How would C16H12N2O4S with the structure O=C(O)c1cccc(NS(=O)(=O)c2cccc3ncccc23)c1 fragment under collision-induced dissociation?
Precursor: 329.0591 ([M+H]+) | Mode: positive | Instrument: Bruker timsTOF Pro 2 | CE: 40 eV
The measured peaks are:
Peak: 137.047 / 0.10 C7H7NO2+, Peak: 129.058 / 1.00 C9H7N+, Peak: 128.049 / 0.06 C9H6N+, Peak: 120.044 / 0.03 C7H6NO+,
Peak: 102.047 / 0.02
